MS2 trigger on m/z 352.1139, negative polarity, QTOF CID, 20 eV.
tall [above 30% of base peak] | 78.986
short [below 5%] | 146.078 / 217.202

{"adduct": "[M-H]-", "candidate_formulas": "C10H19F4N3O6 (+0.5 ppm), C16H20FN3O3S (+0.7 ppm), C12H19N9S2 (+2.0 ppm), C13H18F3N3O5 (+3.7 ppm), C11H18ClF2N7O2 (+9.4 ppm); 80 CHNOPSFCl formulas within 10 ppm", "formula": "C16H20FN3O3S", "fragments": "78.986 CH3O2S-", "smiles": "CS(=O)(=O)CC1CCCCN1C(=O)NCc1ccc(C#N)c(F)c1"}
